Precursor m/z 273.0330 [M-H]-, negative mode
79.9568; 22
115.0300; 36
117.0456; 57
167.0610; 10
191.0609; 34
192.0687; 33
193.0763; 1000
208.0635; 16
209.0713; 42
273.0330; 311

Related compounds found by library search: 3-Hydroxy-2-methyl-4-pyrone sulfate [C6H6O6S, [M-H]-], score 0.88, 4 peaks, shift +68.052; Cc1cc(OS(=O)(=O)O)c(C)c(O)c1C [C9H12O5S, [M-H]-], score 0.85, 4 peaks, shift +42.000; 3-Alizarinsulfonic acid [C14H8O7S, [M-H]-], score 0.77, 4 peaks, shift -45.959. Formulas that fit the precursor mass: C9H14F3O2PS (-0.5 ppm), C15H11ClO3 (+2.2 ppm), C13H10N2O3S (-3.4 ppm), C7H15ClN2O5S (+4.6 ppm); 21 CHNOPSFCl formulas within 5 ppm. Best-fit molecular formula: C13H10N2O3S. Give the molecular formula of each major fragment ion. 193.0763 C13H9N2-, 117.0456 C7H5N2-, 115.0300 C7H3N2-. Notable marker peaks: 79.9568 = SO3 radical anion. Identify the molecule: Ensulizole. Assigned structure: O=S(=O)(O)c1ccc2nc(-c3ccccc3)[nH]c2c1. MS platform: Orbitrap ID-X, MSn scans merged into one pseudo-MS2. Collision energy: stepped or merged NCE 20/40/45/60.
